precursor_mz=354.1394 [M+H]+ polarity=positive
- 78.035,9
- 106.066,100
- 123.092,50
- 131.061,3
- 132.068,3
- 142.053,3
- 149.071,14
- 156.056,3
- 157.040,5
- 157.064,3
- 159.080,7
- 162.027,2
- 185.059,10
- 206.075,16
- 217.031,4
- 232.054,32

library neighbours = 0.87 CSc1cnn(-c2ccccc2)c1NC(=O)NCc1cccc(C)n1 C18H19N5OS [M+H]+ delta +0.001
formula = C18H19N5OS
smiles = CSc1cnn(-c2ccccc2)c1NC(=O)NC(C)c1ccccn1
instrument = Bruker timsTOF Pro 2
collision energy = 20/40/60 eV combined
ccs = 183.6
